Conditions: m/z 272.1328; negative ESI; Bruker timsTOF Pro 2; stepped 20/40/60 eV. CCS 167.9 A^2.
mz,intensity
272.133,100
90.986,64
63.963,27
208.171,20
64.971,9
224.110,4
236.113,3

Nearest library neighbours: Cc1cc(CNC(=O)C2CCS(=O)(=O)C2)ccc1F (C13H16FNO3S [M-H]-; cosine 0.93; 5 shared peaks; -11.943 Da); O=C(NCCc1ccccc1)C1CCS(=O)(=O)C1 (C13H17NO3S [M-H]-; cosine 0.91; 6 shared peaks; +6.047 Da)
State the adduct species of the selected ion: [M-H]-
Formulas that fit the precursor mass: C11H17F2N5O (-0.1 ppm), C13H23NO3S (+0.8 ppm), C9H22F2N3O2P (-6.2 ppm), C10H22ClF2N3O (-6.8 ppm); 11 CHNOPSFCl formulas within 10 ppm
What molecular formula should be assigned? C13H23NO3S
Neutral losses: O2S (sulfur dioxide) to 208.171
Substructures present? amide, sulfone, long alkyl chain
Candidate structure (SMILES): O=C(NC1CCCCCCC1)C1CCS(=O)(=O)C1
